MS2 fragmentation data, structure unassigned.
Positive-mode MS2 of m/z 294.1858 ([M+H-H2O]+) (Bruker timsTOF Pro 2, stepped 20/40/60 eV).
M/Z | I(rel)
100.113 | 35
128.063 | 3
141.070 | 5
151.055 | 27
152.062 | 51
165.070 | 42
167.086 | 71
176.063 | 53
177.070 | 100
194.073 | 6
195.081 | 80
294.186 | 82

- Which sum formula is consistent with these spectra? C20H25NO2
- Enter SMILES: CCN(CC(C)(C)O)C(=O)C1CC1c1cccc2ccccc12
